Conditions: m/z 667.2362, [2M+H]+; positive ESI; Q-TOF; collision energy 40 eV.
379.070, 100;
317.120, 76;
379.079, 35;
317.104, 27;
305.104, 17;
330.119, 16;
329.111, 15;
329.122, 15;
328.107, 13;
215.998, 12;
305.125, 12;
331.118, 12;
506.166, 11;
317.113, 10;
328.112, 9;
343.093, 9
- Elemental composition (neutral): C16H19N3O3S
- Identify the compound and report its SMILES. CCc1cccc2c1N(C(=O)c1cc(S(N)(=O)=O)cn1C)CC2
- Molecule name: 5-(7-ethyl-2,3-dihydro-1H-indole-1-carbonyl)-1-methyl-1H-pyrrole-3-sulfonamide
